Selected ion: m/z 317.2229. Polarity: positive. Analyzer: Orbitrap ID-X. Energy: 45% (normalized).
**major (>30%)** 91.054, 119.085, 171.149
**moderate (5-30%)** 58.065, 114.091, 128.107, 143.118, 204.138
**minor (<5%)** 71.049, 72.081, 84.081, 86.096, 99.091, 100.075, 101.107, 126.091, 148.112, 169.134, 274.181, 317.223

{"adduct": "[M+H]+", "formula": "C19H28N2O2", "smiles": "N1(C2CCOC2)CCCN(C(=O)C(CC)c2ccccc2)CC1", "name": "1-[4-(oxolan-3-yl)-1,4-diazepan-1-yl]-2-phenylbutan-1-one"}
